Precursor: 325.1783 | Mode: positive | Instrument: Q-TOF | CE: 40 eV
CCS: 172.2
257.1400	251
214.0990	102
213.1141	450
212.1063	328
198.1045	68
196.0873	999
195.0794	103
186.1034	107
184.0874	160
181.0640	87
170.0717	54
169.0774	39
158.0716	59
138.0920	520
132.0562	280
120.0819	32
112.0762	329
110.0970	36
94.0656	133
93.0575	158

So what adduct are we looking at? [M+H]+. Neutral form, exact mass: 324.1699. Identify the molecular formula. C17H20N6O. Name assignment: 1-(5-cyanopyridin-2-yl)-N-[2-(1H-imidazol-1-yl)ethyl]piperidine-4-carboxamide. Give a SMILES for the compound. N#Cc1ccc(N2CCC(C(=O)NCCn3ccnc3)CC2)nc1.
